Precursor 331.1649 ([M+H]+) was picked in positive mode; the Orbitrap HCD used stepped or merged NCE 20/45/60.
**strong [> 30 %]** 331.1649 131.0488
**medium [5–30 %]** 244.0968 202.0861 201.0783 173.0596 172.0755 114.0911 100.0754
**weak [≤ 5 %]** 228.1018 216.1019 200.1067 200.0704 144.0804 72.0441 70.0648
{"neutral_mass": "330.1580", "formula": "C18H22N2O4", "diagnostic_ions": "100.0754 = methylene-morpholinium", "smiles": "CC(=O)C1=C(O)C(=O)N(CCN2CCOCC2)C1c1ccccc1"}
